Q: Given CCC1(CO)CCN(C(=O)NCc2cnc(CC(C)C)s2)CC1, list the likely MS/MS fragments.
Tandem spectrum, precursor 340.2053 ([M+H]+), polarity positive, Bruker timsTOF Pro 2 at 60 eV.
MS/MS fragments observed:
       m/z    rel_int      label
--------------------------------
    99.014          7    C4H5NS+
   112.022         85    C5H6NS+
   138.001          3   C6H4NOS+
   141.013          4  C5H5N2OS+
   142.069          6   C7H12NS+
   154.020        100  C6H6N2OS+
   155.077          7   C8H13NS+
   197.075         88 C9H13N2OS+
